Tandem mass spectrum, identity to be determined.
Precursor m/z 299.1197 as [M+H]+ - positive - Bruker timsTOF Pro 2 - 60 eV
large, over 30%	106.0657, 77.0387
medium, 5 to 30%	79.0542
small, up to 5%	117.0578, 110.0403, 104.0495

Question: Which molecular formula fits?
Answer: C17H15FN2O2
Question: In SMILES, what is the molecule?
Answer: N1(c2ccccc2)CC(C(=O)Nc2ccc(F)cc2)CC1=O
